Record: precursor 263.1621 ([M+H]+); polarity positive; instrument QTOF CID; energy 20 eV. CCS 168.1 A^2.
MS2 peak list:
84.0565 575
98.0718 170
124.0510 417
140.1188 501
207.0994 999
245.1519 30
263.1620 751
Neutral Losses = C4H8 (butene) to 207.0994
Formula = C12H18N6O
Smiles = Cc1cc(NC(=O)Nc2cnn(C(C)(C)C)c2)[nH]n1
